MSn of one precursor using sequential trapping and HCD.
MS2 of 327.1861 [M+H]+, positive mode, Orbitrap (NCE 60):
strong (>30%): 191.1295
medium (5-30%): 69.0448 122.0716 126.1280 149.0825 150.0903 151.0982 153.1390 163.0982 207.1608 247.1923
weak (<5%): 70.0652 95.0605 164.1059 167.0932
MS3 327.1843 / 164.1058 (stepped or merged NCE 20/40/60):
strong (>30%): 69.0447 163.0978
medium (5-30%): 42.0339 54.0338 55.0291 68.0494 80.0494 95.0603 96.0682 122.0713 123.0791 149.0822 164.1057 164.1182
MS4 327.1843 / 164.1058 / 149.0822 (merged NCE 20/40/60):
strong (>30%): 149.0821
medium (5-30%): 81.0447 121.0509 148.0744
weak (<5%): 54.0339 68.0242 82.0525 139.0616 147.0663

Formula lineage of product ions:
C15H27N4O2S+, minus C7H15O2S gives C8H12N4+, minus CH3 gives C7H9N4+
1. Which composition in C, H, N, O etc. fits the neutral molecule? C15H26N4O2S
2. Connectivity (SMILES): C=CCn1c(CS(C)(=O)=O)nnc1N1CCC(C(C)(C)C)C1
